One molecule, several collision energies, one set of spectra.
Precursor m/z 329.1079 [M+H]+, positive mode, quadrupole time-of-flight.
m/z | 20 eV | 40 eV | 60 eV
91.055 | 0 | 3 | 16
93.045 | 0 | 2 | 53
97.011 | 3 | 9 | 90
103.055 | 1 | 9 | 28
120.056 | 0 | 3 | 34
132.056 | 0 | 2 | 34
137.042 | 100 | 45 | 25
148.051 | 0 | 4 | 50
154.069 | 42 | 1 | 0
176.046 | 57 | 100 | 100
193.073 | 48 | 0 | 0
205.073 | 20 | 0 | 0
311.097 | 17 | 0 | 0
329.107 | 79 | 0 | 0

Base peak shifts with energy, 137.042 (C8H9S+) first, then 176.046 (C8H6N3O2+) at the top of the ramp.
fragments: 311.097 C16H15N4OS+, 205.073 C9H9N4O2+, 193.073 C8H9N4O2+, 176.046 C8H6N3O2+, 154.069 C8H12NS+, 148.051 C7H6N3O+, 137.042 C8H9S+, 132.056 C7H6N3+
formula: C16H16N4O2S
smiles: Cn1ncc2c(O)c(C(=O)N3CCCC3c3cccs3)cnc21
